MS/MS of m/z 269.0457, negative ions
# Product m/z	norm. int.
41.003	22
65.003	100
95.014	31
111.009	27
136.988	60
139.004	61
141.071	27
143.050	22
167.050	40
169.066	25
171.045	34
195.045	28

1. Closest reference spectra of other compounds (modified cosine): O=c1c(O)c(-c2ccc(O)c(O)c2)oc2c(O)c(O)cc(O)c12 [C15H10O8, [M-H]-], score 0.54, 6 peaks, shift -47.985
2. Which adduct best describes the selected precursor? [M-H]-
3. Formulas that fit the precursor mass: C11H6F4N4 (+0.4 ppm), C15H10O5 (+0.6 ppm), C7H14N2O7S (+3.0 ppm); 19 CHNOPSFCl formulas within 5 ppm
4. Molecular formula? C15H10O5
5. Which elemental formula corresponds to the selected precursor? C15H9O5-
6. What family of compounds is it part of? Phenylpropanoids and polyketides > Flavonoids > Flavones
7. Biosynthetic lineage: Shikimates and Phenylpropanoids; Flavonoids; Flavones
8. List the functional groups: phenol, benzene ring
9. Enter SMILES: c12oc(-c3ccccc3)cc(=O)c1c(O)cc(O)c2O
10. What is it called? Norwogonin
11. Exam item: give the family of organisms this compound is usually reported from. Lamiaceae
12. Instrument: Orbitrap ID-X
13. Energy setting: 60% (normalized)
